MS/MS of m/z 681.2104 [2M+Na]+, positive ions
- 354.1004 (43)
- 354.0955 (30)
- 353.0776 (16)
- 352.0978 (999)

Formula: C15H20FNO4S
Instrument: Bruker timsTOF Pro 2
Collision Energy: 40 eV
Ccs: 231.8
